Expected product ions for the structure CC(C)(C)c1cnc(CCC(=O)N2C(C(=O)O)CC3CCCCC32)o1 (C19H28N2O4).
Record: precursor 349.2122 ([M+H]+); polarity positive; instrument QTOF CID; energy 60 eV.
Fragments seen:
72.0447 6 C3H6NO+
77.0388 15 C6H5+
79.0546 60 C6H7+
81.0702 100 C6H9+
84.0446 6 C4H6NO+
91.0545 6 C7H7+
94.0658 4 C6H8N+
96.0815 17 C6H10N+
98.0972 83 C6H12N+
100.0400 35 C4H6NO2+
106.0659 7 C7H8N+
107.0865 10 C8H11+
120.0807 7 C8H10N+
124.0761 4 C7H10NO+
124.1126 16 C8H14N+
134.0973 40 C9H12N+
135.0812 8 C9H11O+
138.0922 7 C8H12NO+
162.0924 6 C10H12NO+
180.1021 5 C10H14NO2+
Ion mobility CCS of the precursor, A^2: 189.3
